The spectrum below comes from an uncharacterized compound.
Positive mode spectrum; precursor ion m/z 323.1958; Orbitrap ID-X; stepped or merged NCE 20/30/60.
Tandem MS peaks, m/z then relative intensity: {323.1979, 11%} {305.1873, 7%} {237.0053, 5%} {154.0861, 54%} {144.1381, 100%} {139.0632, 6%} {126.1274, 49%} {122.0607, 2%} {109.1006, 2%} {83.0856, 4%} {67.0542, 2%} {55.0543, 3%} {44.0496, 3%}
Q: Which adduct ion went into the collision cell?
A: [M+H]+
Q: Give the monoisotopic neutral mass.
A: 322.1893
Q: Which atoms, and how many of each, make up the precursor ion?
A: C17H27N2O4+
Q: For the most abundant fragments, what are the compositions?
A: 154.0861 C8H12NO2+, 144.1381 C8H18NO+, 126.1274 C8H16N+
Q: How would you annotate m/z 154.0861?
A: C8H12NO2+
Q: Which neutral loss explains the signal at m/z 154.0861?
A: C9H15NO2
Q: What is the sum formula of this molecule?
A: C17H26N2O4
Q: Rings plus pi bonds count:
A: 6
Q: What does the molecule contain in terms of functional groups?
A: alcohol; methoxy; urea; benzene ring
Q: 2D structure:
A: COc1ccc(NC(=O)NCC(O)C2CCCCC2)c(OC)c1
